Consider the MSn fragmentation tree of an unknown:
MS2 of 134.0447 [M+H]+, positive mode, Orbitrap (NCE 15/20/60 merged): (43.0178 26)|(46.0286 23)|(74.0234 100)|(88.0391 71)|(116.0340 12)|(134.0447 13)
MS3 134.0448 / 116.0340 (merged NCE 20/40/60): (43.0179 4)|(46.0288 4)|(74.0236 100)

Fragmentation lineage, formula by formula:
C4H8NO4+, minus H2O gives C4H6NO3+
{"formula": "C4H7NO4", "smiles": "NC(CC(=O)O)C(=O)O"}
